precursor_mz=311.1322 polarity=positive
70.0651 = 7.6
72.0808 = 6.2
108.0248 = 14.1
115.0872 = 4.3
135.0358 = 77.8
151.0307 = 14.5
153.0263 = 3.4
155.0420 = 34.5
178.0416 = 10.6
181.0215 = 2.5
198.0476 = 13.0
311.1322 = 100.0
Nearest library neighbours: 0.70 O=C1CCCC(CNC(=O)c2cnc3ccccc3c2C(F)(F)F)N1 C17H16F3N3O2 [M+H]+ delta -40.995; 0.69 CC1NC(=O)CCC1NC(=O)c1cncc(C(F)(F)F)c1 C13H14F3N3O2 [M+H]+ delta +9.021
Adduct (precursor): [M+H]+
Neutral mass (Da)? 310.1241
Which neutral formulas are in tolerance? C11H17F3N4O3 (-1.1 ppm), C14H16F2N4O2 (+2.6 ppm), C8H19ClN8O3 (-6.3 ppm), C10H23N4O3PS (+6.7 ppm); 37 CHNOPSFCl formulas within 10 ppm
What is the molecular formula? C14H16F2N4O2
Annotate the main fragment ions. 198.0476 C8H6F2N3O+, 178.0416 C8H5FN3O+, 108.0248 C6H3FN+, 72.0808 C4H10N+, 70.0651 C4H8N+
Which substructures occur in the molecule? amide; pyridine
Suggested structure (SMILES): CC(=O)NC(c1nc(-c2ccc(C(F)F)nc2)no1)C(C)C
What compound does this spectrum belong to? N-[(1R)-1-{3-[6-(difluoromethyl)pyridin-3-yl]-1,2,4-oxadiazol-5-yl}-2-methylpropyl]acetamide
Instrument: Bruker timsTOF Pro 2
Which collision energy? 20/40/60 eV combined
Collision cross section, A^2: 178.2
